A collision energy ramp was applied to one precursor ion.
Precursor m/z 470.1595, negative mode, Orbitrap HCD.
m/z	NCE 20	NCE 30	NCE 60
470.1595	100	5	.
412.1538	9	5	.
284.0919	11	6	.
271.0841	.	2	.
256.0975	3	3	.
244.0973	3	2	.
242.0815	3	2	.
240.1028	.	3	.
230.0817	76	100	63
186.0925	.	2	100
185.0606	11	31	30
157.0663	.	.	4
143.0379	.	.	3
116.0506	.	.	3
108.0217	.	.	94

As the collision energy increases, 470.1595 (C28H24NO6-) gives way to 186.0925 (C12H12NO-) as the dominant ion.
- The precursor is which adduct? [M-H]-
- Which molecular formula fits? C28H25NO6
- Enter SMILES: CC(C)C(=O)c1cn(CC(=O)COc2ccc(Oc3ccccc3)cc2)c2ccc(C(=O)O)cc12
